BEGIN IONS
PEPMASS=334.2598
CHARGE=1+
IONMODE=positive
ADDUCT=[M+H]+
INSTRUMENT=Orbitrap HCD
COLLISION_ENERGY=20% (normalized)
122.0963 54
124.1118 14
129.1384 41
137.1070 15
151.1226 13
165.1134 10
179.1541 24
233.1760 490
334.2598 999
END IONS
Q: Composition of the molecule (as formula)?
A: C18H31N5O
Q: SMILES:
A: c1c(CN2CCC(NC3CCOCC3)CC2)nnn1C1CCCC1
